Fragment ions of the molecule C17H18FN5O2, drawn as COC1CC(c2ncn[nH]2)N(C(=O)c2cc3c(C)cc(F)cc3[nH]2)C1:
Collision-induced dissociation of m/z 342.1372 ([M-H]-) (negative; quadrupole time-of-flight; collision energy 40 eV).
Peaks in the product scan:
148.0566:999[C9H7FN-] 191.0622:605[C10H8FN2O-] 167.0936:259[C7H11N4O-] 135.0678:241[C6H7N4-] 108.0562:202[C5H6N3-] 173.0519:99[C10H6FN2-] 106.0408:68[C5H4N3-] 150.0669:65[C7H8N3O-] 118.0415:65[C6H4N3-] 147.0483:58[C9H6FN-] 267.1053:54 241.0781:38[C14H10FN2O-] 123.0445:34 135.0438:33 203.0618:28 94.0414:21[C4H4N3-]
CCS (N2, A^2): 181.1
